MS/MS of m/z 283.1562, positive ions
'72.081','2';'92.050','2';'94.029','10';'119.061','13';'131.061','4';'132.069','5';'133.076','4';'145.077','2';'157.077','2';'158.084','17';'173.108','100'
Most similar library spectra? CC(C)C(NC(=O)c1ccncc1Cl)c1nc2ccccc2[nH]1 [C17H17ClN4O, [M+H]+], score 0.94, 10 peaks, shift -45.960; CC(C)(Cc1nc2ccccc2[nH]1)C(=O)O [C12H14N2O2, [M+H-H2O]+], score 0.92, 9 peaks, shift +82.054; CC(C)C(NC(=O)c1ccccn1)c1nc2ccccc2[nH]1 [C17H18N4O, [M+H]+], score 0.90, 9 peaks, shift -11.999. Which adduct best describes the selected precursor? [M+H]+. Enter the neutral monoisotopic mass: 282.1481. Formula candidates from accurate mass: C13H19FN4O2 (-1.0 ppm), C14H23N2O2P (-2.8 ppm), C16H18N4O (+3.1 ppm), C9H15FN10 (+8.5 ppm); 20 CHNOPSFCl formulas within 10 ppm. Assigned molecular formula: C16H18N4O. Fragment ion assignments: 173.108 C11H13N2+, 158.084 C10H10N2+, 132.069 C8H8N2+, 119.061 C7H7N2+, 94.029 C5H4NO+. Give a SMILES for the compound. c1cccc2nc(C(NC(=O)c3ccc[nH]3)C(C)C)[nH]c12. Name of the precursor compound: N-[1-(1H-1,3-benzodiazol-2-yl)-2-methylpropyl]-1H-pyrrole-2-carboxamide. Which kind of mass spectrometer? Bruker timsTOF Pro 2. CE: 40 eV. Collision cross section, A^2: 168.5.
